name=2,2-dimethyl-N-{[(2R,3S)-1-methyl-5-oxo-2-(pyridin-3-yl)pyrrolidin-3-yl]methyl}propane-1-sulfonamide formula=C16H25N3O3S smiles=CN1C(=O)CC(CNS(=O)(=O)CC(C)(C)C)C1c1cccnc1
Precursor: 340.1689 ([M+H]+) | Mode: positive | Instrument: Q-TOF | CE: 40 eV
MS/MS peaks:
strong (>30%): 135.0921 [C8H11N2+] 146.0602 [C9H8NO+] 175.0869 [C10H11N2O+] 177.1024 [C10H13N2O+]
medium (5-30%): 92.0498 [C6H6N+] 118.0653 [C8H8N+] 123.0921 [C7H11N2+] 130.0656 [C9H8N+] 132.0810 [C9H10N+] 189.1026 [C11H13N2O+] 206.1291 [C11H16N3O+] 340.1682 [C16H26N3O3S+]
weak (<5%): 120.0810 [C8H10N+] 158.0602 [C10H8NO+]
CCS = 185.5
